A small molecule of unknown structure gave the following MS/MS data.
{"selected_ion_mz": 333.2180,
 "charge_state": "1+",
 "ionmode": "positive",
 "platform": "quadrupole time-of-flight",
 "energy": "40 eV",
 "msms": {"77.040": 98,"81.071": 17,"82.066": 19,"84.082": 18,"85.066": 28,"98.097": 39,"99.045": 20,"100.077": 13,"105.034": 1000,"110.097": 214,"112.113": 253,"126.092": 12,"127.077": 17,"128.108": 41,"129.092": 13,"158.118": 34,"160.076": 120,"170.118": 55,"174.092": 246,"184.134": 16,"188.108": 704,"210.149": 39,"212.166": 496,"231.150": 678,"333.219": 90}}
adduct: [M+H]+
neutral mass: 332.2100
formula: C19H28N2O3
smiles: O=C(NC1CCN(CCOCC2CCCO2)CC1)c1ccccc1
